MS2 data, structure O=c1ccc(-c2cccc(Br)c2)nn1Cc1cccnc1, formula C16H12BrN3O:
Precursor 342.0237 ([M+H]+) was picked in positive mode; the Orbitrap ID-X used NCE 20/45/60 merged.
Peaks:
intense (above 30% of base peak): 92.049 [C6H6N+] 93.057 [C6H7N+] 342.024 [C16H13BrN3O+]
moderate (5-30%): 65.038 79.041 [C5H5N+] 129.057 235.971 324.013 [C16H11BrN3+]
